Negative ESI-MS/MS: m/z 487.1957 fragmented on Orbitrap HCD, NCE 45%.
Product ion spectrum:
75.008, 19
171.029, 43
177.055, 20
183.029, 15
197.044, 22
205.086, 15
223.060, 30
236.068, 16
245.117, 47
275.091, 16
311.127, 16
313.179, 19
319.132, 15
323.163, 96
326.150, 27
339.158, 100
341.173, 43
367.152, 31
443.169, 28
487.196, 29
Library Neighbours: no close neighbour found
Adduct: [M-H]-
Candidate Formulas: C23H24N10O3 (-0.6 ppm), C26H32O9 (-3.4 ppm), C23H32F3N2O4P (-4.5 ppm); 140 CHNOPSFCl formulas within 5 ppm
Formula: C26H32O9
Fragments: 339.158 C21H23O4-; 323.163 C21H23O3-; 245.117 C15H17O3-
Rdbe: 11
Class: Steroids and steroid derivatives / Steroid lactones
Smiles: C=C1CC2C3(C)C(=C(O)C(=O)C2(C)C2(C(=O)OC)C(=O)C(C)OC(=O)C12C)C(C)(C)C(=O)CC3O
